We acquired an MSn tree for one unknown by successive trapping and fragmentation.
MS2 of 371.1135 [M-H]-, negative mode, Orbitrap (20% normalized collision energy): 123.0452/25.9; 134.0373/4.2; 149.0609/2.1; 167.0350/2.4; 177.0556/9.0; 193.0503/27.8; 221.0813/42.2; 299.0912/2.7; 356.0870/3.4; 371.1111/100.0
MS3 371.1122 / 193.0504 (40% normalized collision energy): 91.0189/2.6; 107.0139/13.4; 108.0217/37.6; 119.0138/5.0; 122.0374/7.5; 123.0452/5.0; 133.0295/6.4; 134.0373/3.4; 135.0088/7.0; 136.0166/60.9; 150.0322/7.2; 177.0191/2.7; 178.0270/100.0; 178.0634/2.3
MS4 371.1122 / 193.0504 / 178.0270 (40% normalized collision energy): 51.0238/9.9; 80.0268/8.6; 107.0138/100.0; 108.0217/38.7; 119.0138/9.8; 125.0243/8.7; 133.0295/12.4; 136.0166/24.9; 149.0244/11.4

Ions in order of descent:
C20H19O7-, minus C10H10O3 gives C10H9O4-, minus CH3 gives C9H6O4-
formula	C20H20O7
smiles	COc1cc(C(=O)C2(C)OC2(C)C(=O)c2ccc(O)c(OC)c2)ccc1O
